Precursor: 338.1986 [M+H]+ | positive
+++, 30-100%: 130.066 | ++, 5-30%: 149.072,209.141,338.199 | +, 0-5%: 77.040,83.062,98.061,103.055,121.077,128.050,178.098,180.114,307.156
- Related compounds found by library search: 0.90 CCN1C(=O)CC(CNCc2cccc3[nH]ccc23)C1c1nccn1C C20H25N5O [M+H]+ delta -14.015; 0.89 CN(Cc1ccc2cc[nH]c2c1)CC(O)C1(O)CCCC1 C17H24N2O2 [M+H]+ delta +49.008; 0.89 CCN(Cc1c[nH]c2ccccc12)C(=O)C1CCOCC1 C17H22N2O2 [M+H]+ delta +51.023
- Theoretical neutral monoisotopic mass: 337.1903
- Formula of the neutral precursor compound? C19H23N5O
- MS2 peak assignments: 209.141 C10H17N4O+, 149.072 C8H9N2O+, 130.066 C9H8N+, 98.061 C5H8NO+
- Translate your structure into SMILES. CN1C(=O)CC(CNCc2cccc3cc[nH]c23)C1c1nccn1C
- Instrument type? Bruker timsTOF Pro 2
- CE: stepped 20/40/60 eV
- Collision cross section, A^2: 175.4
